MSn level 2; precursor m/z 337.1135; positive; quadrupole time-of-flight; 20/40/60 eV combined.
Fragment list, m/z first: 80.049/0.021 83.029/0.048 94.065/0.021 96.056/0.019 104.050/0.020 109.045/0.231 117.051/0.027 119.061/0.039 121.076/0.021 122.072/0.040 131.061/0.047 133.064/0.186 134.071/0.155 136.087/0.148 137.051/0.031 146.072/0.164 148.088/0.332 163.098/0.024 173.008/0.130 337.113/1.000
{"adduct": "[M+H]+", "formula": "C15H17FN4O2S", "rdbe": "9", "groups": "aniline nitrogen; sulfonamide; benzene ring; pyrrolidine; aryl fluoride", "smiles": "c1(S(=O)(=O)N2CCCC2c2ccc(N)nn2)c(C)cccc1F"}
